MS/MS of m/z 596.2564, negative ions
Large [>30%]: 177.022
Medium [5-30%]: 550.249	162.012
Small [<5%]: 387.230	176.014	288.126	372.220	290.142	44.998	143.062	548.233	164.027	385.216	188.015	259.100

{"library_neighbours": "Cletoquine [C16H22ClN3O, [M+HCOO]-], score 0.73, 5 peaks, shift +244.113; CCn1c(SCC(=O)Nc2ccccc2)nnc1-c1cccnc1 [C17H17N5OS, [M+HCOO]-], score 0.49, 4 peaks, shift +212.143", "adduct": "[M+HCOO]-", "neutral_mass": "551.2583", "candidate_formulas": "C31H39Cl2N5 (-0.1 ppm), C28H42ClN3O4S (-0.5 ppm), C27H31F2N9O2 (+2.4 ppm), C24H35F2N9O2S (-3.7 ppm), C24H38ClN9O2S (+4.4 ppm); 157 CHNOPSFCl formulas within 5 ppm", "formula": "C31H39Cl2N5", "fragments": "550.249 C31H38Cl2N5-, 177.022 C9H6ClN2-, 162.012 C9H5ClN-", "rdbe": "14", "smiles": "CN(CCCCCCNc1ccnc2cc(Cl)ccc12)CCCCCCNc1ccnc2cc(Cl)ccc12", "instrument": "Orbitrap ID-X", "collision_energy": "NCE 60"}
